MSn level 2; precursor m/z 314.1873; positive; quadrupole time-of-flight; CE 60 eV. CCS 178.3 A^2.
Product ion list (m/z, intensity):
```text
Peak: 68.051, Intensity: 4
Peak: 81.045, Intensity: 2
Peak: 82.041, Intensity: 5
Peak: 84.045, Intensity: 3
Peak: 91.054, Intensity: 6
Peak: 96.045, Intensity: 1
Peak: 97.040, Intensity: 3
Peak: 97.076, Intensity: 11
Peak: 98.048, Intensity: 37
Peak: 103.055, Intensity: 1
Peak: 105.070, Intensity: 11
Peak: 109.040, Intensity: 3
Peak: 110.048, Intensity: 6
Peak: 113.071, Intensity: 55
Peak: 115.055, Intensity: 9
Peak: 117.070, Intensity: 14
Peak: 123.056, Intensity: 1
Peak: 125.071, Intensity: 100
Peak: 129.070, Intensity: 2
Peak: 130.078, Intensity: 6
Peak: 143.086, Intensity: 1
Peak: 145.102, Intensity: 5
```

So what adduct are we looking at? [M+H]+
Formula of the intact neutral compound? C18H23N3O2
Substructures: amide, methoxy, benzene ring, pyrazole
Proposed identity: N-[(3-methoxy-1-methyl-1H-pyrazol-4-yl)methyl]-1-(3-methylphenyl)cyclobutane-1-carboxamide
Tentative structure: COc1nn(C)cc1CNC(=O)C1(c2cccc(C)c2)CCC1
